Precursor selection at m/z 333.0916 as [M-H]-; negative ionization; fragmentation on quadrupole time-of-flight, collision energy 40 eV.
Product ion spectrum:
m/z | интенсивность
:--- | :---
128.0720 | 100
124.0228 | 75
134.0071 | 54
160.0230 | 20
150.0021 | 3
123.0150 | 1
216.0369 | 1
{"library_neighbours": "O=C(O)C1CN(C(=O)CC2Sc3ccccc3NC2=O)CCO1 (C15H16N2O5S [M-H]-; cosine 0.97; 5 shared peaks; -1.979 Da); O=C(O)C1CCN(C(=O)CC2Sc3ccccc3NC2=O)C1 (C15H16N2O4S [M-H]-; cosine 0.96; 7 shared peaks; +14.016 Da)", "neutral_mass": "334.0987", "candidate_formulas": "C10H17F3N2O7 (+0.3 ppm), C16H18N2O4S (+0.4 ppm), C16H15FN2O5 (+7.1 ppm), C19H20ClFS (+9.1 ppm); 85 CHNOPSFCl formulas within 10 ppm", "formula": "C16H18N2O4S", "precursor_ion": "C16H17N2O4S-", "fragments": "160.0230 C9H6NS-; 150.0021 C7H4NOS-; 134.0071 C7H4NS-; 128.0720 C6H10NO2-; 124.0228 C6H6NS-", "smiles": "CC1(C(=O)O)CCN(C(=O)CC2Sc3ccccc3NC2=O)C1"}
